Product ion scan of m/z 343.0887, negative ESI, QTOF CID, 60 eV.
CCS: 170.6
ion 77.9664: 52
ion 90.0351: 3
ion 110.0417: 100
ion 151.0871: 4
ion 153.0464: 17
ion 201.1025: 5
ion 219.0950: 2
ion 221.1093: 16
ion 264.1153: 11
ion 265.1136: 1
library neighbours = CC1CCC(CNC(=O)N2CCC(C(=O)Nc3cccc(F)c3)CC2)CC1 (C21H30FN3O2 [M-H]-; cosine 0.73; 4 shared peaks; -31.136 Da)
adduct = [M-H]-
formula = C13H17FN4O4S
fragments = 264.1153 C13H15FN3O2-; 221.1093 C12H14FN2O-; 201.1025 C12H13N2O-; 153.0464 C7H6FN2O-; 110.0417 C6H5FN-; 77.9664 NO2S-
groups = amide, sulfonamide, benzene ring, piperidine, aryl fluoride
smiles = NC(=O)c1cc(NC(=O)C2CCN(S(N)(=O)=O)CC2)ccc1F
